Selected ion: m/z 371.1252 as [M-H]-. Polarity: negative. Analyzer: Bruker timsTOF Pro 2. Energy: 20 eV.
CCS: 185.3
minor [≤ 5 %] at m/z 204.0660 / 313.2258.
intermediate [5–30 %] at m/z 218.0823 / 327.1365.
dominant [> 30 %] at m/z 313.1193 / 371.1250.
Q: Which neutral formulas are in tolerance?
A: C19H20N2O6 (+0.9 ppm), C15H27F2O4PS (-2.9 ppm), C20H18F6 (+3.2 ppm), C10H19F3N8O2S (+5.6 ppm), C15H22ClFN6S (+6.9 ppm); 111 CHNOPSFCl formulas within 10 ppm
Q: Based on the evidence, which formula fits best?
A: C19H20N2O6
Q: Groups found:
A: carboxylic acid; amide; lactam; benzene ring; furan
Q: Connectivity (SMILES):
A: O=C(O)COc1cccc(CNC(=O)C2CC(=O)N(Cc3ccco3)C2)c1
